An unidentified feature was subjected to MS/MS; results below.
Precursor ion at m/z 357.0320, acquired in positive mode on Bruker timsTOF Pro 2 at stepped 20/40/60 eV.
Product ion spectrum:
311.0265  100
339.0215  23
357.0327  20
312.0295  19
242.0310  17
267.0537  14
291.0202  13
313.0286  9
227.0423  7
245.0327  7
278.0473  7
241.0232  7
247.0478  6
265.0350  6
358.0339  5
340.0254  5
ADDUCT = [M+H]+
FORMULA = C15H8F4N2O2S
SMILES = N#Cc1c(C(F)(F)F)cc(-c2ccc(F)cc2)nc1SCC(=O)O
